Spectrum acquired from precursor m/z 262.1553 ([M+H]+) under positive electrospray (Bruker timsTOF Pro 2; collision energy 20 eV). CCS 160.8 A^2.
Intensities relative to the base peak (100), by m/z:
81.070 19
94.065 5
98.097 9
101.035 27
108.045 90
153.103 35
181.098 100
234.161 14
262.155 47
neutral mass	261.1477
candidate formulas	C14H19N3O2 (+1.1 ppm), C9H20ClN7 (+4.4 ppm), C12H24NO3P (-5.2 ppm), C13H24ClNO2 (-5.9 ppm); 8 CHNOPSFCl formulas within 10 ppm
formula	C14H19N3O2
fragments	181.098 C9H13N2O2+, 153.103 C8H13N2O+, 108.045 C6H6NO+
groups	amide; lactam; piperazine
smiles	Cn1cccc1C(=O)N1CC(=O)NC2CCCCC21
